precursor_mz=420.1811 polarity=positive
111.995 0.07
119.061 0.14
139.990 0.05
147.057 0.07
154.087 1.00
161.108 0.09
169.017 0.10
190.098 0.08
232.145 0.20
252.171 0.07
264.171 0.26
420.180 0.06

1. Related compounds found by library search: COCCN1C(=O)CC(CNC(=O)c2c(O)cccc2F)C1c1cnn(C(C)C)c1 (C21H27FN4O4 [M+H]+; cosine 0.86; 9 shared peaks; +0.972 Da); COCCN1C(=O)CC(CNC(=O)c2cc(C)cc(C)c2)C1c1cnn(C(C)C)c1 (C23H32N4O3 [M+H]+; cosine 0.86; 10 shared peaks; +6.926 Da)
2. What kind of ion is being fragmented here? [M+H]+
3. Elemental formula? C20H26ClN5O3
4. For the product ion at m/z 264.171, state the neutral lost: C6H5ClN2O
5. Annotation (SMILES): COCCN1C(=O)CC(CNC(=O)c2cc(Cl)ccn2)C1c1cnn(C(C)C)c1
6. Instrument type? Bruker timsTOF Pro 2
7. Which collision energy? stepped 20/40/60 eV
